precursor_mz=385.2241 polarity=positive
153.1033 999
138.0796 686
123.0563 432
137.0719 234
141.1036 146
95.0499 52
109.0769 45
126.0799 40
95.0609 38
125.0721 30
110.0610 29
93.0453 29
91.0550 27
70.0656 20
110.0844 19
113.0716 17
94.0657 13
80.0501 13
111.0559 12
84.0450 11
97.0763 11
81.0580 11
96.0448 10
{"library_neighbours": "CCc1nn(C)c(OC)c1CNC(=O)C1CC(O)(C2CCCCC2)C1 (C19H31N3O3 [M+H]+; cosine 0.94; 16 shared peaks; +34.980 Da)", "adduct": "[M+H]+", "neutral_mass": "384.2161", "candidate_formulas": "C21H28N4O3 (+1.8 ppm), C19H33N2O4P (-2.5 ppm), C12H33N8O2PS (-4.3 ppm), C16H26F2N8O (-7.7 ppm); 59 CHNOPSFCl formulas within 10 ppm", "formula": "C21H28N4O3", "groups": "amide; methoxy; benzene ring; pyrrolidine; pyrazole", "smiles": "O=C(NCc1c(CC)nn(C)c1OC)C1CCCN1C(=O)Cc1ccccc1", "name": "N-[(3-ethyl-5-methoxy-1-methyl-1H-pyrazol-4-yl)methyl]-1-(2-phenylacetyl)pyrrolidine-2-carboxamide", "instrument": "Bruker timsTOF Pro 2", "collision_energy": "60 eV", "ccs": "182.1"}
